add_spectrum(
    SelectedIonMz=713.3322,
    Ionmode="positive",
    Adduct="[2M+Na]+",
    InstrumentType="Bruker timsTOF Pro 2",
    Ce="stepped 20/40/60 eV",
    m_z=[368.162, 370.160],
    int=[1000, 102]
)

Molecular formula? C15H27N3O4S
Translate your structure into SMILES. COCC1(CNC(=O)N2CCC(N3CCCS3(=O)=O)C2)CCC1
